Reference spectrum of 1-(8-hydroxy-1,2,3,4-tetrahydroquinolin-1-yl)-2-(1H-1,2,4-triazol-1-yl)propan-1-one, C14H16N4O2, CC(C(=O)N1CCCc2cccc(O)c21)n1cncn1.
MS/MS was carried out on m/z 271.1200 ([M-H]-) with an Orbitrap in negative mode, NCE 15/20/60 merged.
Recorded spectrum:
271.120 207 C14H15N4O2-
148.076 325 C9H10NO-
146.061 22 C9H8NO-
120.045 192 C7H6NO-
68.025 999 C2H2N3-
